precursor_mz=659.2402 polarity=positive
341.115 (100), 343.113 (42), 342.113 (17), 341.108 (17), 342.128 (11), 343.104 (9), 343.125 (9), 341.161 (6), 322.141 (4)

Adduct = [2M+Na]+
Neutral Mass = 318.1247
Formula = C16H19ClN4O
Instrument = Bruker timsTOF Pro 2
Collision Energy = 40 eV
